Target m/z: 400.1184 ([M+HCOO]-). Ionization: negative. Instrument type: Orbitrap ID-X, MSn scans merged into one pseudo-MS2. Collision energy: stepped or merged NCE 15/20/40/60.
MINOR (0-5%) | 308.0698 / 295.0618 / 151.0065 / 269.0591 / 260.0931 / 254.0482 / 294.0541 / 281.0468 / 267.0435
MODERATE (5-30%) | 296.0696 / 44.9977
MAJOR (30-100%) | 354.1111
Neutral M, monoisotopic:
355.1200
Suggest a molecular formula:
C18H18ClN5O
Which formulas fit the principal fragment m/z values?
354.1111 C18H17ClN5O-, 296.0696 C15H11ClN5-
Which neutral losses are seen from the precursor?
CH2O2 (formic acid from the adduct) to 354.1111
Please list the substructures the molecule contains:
alcohol, aniline nitrogen, benzene ring, pyridine, pyrimidine, aryl chloride
Any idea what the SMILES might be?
OCCCNc1cc(-c2ccnc(Nc3cccc(Cl)c3)n2)ccn1
